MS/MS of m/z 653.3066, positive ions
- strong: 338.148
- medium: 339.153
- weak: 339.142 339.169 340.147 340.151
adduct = [2M+Na]+
formula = C17H21N3O3
fragments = 338.148 C17H21N3NaO3+
instrument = Bruker timsTOF Pro 2
collision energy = 40 eV
ccs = 254.6
